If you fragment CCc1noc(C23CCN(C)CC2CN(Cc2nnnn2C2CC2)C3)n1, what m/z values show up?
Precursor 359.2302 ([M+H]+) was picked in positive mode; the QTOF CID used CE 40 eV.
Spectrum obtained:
strong (>30%): 122.061 [C7H8NO+] 151.124 [C9H15N2+] 192.114 [C10H14N3O+] 206.129 [C11H16N3O+]
medium (5-30%): 97.040 [C4H5N2O+] 108.082 [C7H10N+] 122.097 [C8H12N+] 123.093 [C7H11N2+] 136.076 [C8H10NO+] 137.073 [C7H9N2O+] 151.088 [C8H11N2O+] 178.098 [C9H12N3O+] 178.135 [C10H16N3+] 220.145 [C12H18N3O+] 249.172 [C13H21N4O+]
weak (<5%): 94.066 [C6H8N+] 120.081 [C8H10N+] 149.072 [C8H9N2O+] 190.098 [C10H12N3O+] 218.130 [C12H16N3O+]
